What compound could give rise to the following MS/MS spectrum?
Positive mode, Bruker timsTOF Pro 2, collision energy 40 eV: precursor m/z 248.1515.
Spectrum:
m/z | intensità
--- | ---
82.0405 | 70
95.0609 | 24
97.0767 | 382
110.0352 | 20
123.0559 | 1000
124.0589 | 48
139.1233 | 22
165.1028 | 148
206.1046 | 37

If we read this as [M+H]+, the neutral should be 248.1515 - 1.0073 = 247.1442 Da.
Accurate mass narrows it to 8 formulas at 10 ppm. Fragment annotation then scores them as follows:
C9H18FN5O2 -0.9 ppm, 28%
C10H22N3O2P -3.0 ppm, 31%
C12H17N5O +3.7 ppm, 97%
Best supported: C12H17N5O, mass error +3.7 ppm, RDBE 7.
Working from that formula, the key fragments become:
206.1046 C9H12N5O+, loss of propene (C3H6)
165.1028 C9H13N2O+, loss of C3H5N3
123.0559 C6H7N2O+, loss of C6H11N3
97.0767 C5H9N2+, loss of C7H9N3O
82.0405 C3H4N3+, loss of C9H14N2O
Substructures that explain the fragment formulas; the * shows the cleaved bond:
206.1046 *n1nc(C)c(C(=O)Nc2cn[nH]c2)c1C
165.1028 *C(=O)c1c(C)nn(CCC)c1C
123.0559 *C(=O)c1c(C)nn(*)c1C
97.0767 *c1c(C)nn(*)c1C
Pretty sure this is CCCn1nc(C)c(C(=O)Nc2cn[nH]c2)c1C - formula checks out as C12H17N5O.
